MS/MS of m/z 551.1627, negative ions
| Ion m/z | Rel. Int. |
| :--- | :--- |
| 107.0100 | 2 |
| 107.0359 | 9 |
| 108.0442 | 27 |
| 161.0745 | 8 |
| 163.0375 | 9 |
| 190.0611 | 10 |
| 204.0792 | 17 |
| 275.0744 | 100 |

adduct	[2M-H]-
formula	C12H12N4O4
precursor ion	C24H23N8O8-
fragments	108.0442 C6H6NO-
groups	carboxylic acid, amide, pyrazole
smiles	O=C(O)Cn1cc(NC(=O)c2cc(C3CC3)on2)cn1
instrument	Bruker timsTOF Pro 2
collision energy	40 eV
ccs	234.7
